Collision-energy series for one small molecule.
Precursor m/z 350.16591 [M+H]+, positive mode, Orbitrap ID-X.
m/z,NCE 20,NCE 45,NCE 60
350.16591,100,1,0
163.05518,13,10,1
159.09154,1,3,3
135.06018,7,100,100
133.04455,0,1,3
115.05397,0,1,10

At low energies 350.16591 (C21H21FN3O+) dominates the spectrum; 135.06018 (C9H8F+) does so at high energies.
formula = C21H20FN3O
smiles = Cc1nc2ccccc2n1C1CN(C(=O)C2(c3ccc(F)cc3)CC2)C1
